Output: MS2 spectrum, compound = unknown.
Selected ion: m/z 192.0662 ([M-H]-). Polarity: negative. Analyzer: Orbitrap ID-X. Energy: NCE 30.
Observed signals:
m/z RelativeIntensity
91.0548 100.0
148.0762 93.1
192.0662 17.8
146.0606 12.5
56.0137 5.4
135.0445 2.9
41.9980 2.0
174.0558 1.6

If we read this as [M-H]-, the neutral should be 192.0662 + 1.0073 = 193.0735 Da.
Within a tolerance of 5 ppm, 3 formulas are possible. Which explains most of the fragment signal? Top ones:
C8H13F2NS -1.0 ppm, 46%
C10H11NO3 -2.2 ppm, 100%
C5H12ClN5O +2.3 ppm, 5%
Annotation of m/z 148.0762 as C9H10NO- requires C10H11NO3; C8H13F2NS cannot supply it.
Formula C10H11NO3 matches the most product ion signal (-2.2 ppm, 6 rings plus double bonds).
Main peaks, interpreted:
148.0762 C9H10NO-, loss of carbon dioxide (CO2)
146.0606 C9H8NO-, loss of formic acid (or H2O + CO) (CH2O2)
91.0548 C7H7-, loss of C3H3NO3
56.0137 C2H2NO-, loss of C8H8O2
Annotation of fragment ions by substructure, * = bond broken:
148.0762 *CNC(=O)c1ccc(C)cc1
146.0606 *CNC(=O)c1ccc(C)cc1
91.0548 *c1ccc(C)cc1
Verdict: 4-Methylhippuric acid, formula C10H11NO3, SMILES Cc1ccc(C(=O)NCC(=O)O)cc1.
Q: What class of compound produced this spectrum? Organic acids and derivatives / Carboxylic acids and derivatives
